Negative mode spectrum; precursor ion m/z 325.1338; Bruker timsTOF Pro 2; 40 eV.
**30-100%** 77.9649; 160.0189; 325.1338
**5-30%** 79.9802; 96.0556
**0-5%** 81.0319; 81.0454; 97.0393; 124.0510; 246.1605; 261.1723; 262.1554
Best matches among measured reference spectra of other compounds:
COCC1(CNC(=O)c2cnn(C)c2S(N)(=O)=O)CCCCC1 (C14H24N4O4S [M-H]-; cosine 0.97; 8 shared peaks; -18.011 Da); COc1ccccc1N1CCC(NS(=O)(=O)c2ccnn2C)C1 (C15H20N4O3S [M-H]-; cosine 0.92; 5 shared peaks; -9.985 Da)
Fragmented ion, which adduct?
[M-H]-
Which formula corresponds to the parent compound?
C14H22N4O3S
functional_groups:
amide; sulfonamide; pyrazole
Name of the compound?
N-[(1R,2S)-2-cyclohexylcyclopropyl]-1-methyl-5-sulfamoyl-1H-pyrazole-4-carboxamide
SMILES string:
C1CCCCC1C1CC1NC(=O)c1cnn(C)c1S(N)(=O)=O
